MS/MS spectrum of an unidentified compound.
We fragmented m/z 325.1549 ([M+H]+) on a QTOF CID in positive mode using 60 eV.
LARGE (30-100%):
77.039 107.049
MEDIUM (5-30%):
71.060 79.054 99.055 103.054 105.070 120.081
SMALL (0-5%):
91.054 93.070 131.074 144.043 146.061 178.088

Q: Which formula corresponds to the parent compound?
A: C19H20N2O3
Q: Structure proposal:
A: c1(C2C(=O)NCCN2C(=O)Cc2cccc(O)c2)ccccc1C
Q: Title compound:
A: 4-[2-(3-hydroxyphenyl)acetyl]-3-(2-methylphenyl)piperazin-2-one
